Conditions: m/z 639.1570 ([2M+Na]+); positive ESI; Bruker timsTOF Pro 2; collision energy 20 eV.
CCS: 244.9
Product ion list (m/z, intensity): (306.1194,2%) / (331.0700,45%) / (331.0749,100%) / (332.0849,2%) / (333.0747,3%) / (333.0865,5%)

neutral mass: 308.0831
formula: C14H16N2O4S
